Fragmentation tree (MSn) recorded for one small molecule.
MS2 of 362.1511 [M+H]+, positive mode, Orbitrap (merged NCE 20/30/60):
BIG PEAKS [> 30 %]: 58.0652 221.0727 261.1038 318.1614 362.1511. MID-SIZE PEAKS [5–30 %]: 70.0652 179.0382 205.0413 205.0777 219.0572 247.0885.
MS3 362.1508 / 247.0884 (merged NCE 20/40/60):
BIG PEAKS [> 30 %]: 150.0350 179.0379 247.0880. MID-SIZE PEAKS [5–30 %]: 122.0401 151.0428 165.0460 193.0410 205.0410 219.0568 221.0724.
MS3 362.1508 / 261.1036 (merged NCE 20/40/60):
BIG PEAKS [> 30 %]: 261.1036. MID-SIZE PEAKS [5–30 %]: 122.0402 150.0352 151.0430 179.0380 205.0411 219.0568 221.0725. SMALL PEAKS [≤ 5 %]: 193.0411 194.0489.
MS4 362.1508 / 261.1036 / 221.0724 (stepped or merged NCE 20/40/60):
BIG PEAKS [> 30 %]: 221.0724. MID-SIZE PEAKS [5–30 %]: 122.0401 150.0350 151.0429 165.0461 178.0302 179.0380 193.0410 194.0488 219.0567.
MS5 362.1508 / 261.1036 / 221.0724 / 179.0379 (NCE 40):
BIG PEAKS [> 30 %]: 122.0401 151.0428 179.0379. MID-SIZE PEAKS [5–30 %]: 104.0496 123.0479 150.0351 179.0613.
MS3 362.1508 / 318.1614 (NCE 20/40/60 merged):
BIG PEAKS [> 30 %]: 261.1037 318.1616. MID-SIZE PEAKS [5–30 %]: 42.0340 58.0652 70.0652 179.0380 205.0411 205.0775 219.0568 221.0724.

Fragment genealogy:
C18H21FN3O4+, minus C5H9NO2 gives C13H12FN2O2+
C18H21FN3O4+, minus C4H7NO2 gives C14H14FN2O2+, minus C3H4 gives C11H10FN2O2+, minus C2H4N gives C9H6FNO2+
C18H21FN3O4+, minus CO2 gives C17H21FN3O2+
- Which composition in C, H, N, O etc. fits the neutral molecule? C18H20FN3O4
- Classification: Quinolines and derivatives / Quinoline carboxylic acids
- Name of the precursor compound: Levofloxacin
- Write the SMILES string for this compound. CC1COc2c(N3CCN(C)CC3)c(F)cc3c(=O)c(C(=O)O)cn1c23
